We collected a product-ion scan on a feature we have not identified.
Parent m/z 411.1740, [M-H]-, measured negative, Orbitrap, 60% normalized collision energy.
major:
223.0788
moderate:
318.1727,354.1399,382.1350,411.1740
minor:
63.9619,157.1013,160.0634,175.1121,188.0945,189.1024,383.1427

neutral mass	412.1821
precursor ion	C23H27N2O3S-
fragments	382.1350 C21H22N2O3S-, 354.1399 C20H22N2O2S-, 223.0788 C12H15O2S-, 189.1024 C11H13N2O-
formula	C23H28N2O3S
groups	lactam; aniline nitrogen; sulfonamide; benzene ring
smiles	CCN1C(=O)CCc2cc(NS(=O)(=O)c3ccc(C4CCCCC4)cc3)ccc21
name	4-CYCLOHEXYL-N-(1-ETHYL-2-OXO-1,2,3,4-TETRAHYDROQUINOLIN-6-YL)BENZENE-1-SULFONAMIDE
